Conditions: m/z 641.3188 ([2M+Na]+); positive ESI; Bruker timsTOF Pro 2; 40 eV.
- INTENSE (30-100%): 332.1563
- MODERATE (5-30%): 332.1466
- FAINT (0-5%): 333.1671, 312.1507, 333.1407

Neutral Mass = 309.1653
Formula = C16H21F2N3O
